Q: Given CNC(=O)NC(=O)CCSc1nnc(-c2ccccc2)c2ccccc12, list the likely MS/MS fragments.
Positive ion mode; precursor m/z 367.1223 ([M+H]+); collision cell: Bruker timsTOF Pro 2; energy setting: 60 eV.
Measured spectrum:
72.0448;3.6% C3H6NO+
77.0391;14.0% C6H5+
129.0451;33.8% C8H5N2+
146.0066;35.5% C8H4NS+
193.0893;12.1%
205.0768;100.0% C14H9N2+
207.0925;92.2% C14H11N2+
239.0642;81.9% C14H11N2S+
CCS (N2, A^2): 186.9
